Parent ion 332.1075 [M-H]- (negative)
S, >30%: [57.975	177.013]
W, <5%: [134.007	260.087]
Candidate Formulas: C16H19N3O3S (+0.2 ppm), C11H26Cl2N3O2P (+2.4 ppm), C11H22F3N3OS2 (-2.6 ppm), C11H20ClN7OS (+2.8 ppm), C9H22ClFN5O3P (+4.5 ppm); 35 CHNOPSFCl formulas within 5 ppm
Formula: C16H19N3O3S
Precursor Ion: C16H18N3O3S-
Smiles: [nH]1c(=S)n(C2CCN(C(=O)OCC)CC2)c(=O)c2ccccc12
Name: ethyl 4-(4-oxo-2-thioxo-1,4-dihydro-3(2H)-quinazolinyl)-1-piperidinecarboxylate
Instrument: Orbitrap ID-X
Collision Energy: NCE 60%
